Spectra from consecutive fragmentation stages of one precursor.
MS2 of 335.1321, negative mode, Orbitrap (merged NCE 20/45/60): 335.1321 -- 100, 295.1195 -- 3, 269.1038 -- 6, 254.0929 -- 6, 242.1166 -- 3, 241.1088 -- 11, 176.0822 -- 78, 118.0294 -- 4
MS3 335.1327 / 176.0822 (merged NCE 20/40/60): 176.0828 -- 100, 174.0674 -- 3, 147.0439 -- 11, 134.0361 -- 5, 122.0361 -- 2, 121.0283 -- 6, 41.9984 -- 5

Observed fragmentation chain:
C16H17F2N4O2-, minus C7H7F2NO gives C9H10N3O-
{"adduct": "[M-H]-", "formula": "C16H18F2N4O2", "smiles": "O=C(Nc1cc(C2CCCC2)[nH]n1)c1ccc(OCC(F)F)nc1"}
